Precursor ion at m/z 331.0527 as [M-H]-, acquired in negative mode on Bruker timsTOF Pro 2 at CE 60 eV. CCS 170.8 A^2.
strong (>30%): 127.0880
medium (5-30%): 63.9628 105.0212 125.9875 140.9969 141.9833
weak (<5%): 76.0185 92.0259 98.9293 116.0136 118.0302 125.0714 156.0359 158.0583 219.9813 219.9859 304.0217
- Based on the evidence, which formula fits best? C13H17ClN2O4S
- Peak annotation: 127.0880 C6H11N2O-, 125.0714 C6H9N2O-, 63.9628 O2S-
- Any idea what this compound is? 2-chloro-N-(4,4-dimethyl-2-oxopyrrolidin-3-yl)-5-methoxybenzene-1-sulfonamide
- Suggested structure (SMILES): COc1ccc(Cl)c(S(=O)(=O)NC2C(=O)NCC2(C)C)c1
